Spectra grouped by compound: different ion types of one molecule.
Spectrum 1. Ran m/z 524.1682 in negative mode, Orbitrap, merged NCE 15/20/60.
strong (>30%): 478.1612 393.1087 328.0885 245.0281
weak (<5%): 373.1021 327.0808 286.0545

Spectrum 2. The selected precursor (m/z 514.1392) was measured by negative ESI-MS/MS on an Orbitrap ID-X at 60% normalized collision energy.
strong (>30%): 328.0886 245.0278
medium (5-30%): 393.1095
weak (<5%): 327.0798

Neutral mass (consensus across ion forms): 479.1700 from 524.1682 as [M+HCOO]-, 479.1698 from 514.1392 as [M+Cl]-
Elemental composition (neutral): C23H25ClF3N5O. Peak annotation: from the [M+HCOO]- precursor, 478.1612 C23H24ClF3N5O-. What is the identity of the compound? NVS-PAK1-1. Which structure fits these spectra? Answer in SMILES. CC(C)NC(=O)N1CCC(N=C2Nc3cc(F)ccc3N(CC(F)F)c3ccc(Cl)cc32)C1.
